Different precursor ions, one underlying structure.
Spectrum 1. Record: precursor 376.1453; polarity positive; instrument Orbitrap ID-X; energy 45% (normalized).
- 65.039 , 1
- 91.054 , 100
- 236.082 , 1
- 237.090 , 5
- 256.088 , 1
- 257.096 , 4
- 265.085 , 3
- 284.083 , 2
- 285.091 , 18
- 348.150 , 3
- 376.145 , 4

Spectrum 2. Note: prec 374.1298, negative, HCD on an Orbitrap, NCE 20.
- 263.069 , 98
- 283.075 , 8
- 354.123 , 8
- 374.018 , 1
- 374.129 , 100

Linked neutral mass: 375.1380 from 376.1453 as [M+H]+, 375.1371 from 374.1298 as [M-H]-
{"formula": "C22H18FN3O2", "fragments": "from the [M+H]+ precursor, 91.054 C7H7+", "smiles": "Cc1cc(F)c(Nc2ncnc3cc(OCc4ccccc4)ccc23)cc1O"}
